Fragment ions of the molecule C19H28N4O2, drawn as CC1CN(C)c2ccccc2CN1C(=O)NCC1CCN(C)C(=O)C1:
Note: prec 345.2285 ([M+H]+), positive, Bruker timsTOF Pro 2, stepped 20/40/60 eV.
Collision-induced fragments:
minor (<5%): 144.0816 [C10H10N+], 126.0921 [C7H12NO+]. intermediate (5-30%): 160.1128 [C11H14N+], 134.0972 [C9H12N+], 148.1127 [C10H14N+], 203.1185 [C12H15N2O+], 145.0894 [C10H11N+], 345.2287 [C19H29N4O2+], 169.0978 [C8H13N2O2+], 120.0815 [C8H10N+], 121.0892 [C8H11N+]. dominant (>30%): 177.1393 [C11H17N2+].
